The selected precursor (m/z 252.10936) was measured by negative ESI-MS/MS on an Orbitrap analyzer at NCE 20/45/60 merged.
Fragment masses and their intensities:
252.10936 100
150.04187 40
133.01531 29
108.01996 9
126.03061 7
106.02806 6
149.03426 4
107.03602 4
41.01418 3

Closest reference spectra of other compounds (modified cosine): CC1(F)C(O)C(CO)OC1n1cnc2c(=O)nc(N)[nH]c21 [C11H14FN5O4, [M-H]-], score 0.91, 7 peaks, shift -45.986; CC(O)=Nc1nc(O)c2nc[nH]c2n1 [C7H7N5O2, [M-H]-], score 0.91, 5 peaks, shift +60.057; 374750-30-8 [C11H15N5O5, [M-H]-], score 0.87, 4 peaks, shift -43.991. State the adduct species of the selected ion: [M-H]-. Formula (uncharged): C10H15N5O3. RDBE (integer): 6. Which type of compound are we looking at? Organoheterocyclic compounds / Imidazopyrimidines. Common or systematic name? Omaciclovir. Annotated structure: [nH]1c(N)nc(=O)c2ncn(CC(CO)CCO)c12.
